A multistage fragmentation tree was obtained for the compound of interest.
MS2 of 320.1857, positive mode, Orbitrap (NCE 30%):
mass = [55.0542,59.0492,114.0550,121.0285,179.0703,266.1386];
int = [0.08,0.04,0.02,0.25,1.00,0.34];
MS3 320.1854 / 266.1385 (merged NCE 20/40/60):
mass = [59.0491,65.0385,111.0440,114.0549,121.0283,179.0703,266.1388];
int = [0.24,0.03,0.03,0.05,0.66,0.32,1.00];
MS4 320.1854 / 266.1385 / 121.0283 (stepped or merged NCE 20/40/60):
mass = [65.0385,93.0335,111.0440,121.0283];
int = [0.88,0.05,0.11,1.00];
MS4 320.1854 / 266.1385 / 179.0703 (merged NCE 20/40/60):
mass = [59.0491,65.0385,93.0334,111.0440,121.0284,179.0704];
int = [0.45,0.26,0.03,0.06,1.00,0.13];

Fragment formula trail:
C18H26NO4+, minus C4H6 gives C14H20NO4+, minus C7H15NO2 gives C7H5O2+
C18H26NO4+, minus C4H6 gives C14H20NO4+, minus C4H9NO gives C10H11O3+
1. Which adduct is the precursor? [M+H]+
2. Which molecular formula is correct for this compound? C18H25NO4
3. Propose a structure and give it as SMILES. COCCOc1ccc(C(=O)N2CCC(OCC3CC3)C2)cc1
